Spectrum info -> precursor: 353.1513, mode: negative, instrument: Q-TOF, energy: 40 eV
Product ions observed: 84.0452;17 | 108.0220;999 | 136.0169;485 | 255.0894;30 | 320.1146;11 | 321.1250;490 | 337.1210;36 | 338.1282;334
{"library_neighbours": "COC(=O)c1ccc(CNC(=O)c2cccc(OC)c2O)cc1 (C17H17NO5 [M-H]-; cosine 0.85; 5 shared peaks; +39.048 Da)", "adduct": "[M-H]-", "formula": "C20H22N2O4", "fragments": "338.1282 C19H18N2O4-, 337.1210 C19H17N2O4-, 321.1250 C19H17N2O3-, 136.0169 C7H4O3-, 108.0220 C6H4O2-", "name": "2-hydroxy-3-methoxy-N-({3-[(2-oxopyrrolidin-1-yl)methyl]phenyl}methyl)benzamide", "smiles": "COc1cccc(C(=O)NCc2cccc(CN3CCCC3=O)c2)c1O"}
